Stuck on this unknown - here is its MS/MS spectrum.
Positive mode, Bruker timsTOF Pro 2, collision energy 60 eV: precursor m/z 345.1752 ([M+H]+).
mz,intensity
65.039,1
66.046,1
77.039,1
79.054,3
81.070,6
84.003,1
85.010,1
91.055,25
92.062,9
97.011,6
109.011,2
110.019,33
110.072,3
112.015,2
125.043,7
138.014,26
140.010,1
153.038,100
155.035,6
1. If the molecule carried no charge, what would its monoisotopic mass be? 344.1671
2. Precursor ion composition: C18H25N4OS+
3. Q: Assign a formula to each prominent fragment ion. 153.038 C8H9OS+, 125.043 C7H9S+, 110.019 C6H6S+, 97.011 C5H5S+
4. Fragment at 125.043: C7H9S+
5. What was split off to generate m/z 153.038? C10H16N4
6. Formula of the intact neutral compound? C18H24N4OS
7. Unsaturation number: 9
8. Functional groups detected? amide; aniline nitrogen; piperidine; thiophene
9. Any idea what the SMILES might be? CCc1sc(C(=O)N2CCC(Nc3ccc(C)nn3)CC2)cc1C
10. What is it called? N-[1-(5-ethyl-4-methylthiophene-2-carbonyl)piperidin-4-yl]-6-methylpyridazin-3-amine
